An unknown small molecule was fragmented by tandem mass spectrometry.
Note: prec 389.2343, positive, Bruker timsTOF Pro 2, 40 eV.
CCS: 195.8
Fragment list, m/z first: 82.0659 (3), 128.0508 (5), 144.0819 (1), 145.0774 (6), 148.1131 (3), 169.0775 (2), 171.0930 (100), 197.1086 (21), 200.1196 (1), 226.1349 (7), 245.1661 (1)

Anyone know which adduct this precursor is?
[M+H]+
Composition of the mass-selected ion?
C24H29N4O+
Determine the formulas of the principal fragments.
226.1349 C14H16N3+, 197.1086 C13H13N2+, 171.0930 C11H11N2+, 145.0774 C9H9N2+, 128.0508 C9H6N+
Label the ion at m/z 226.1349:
C14H16N3+
Formula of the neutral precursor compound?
C24H28N4O
Structure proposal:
Cc1cc(C)c(NC(=O)CN2CCN(c3ccc4ccccc4n3)CC2)c(C)c1
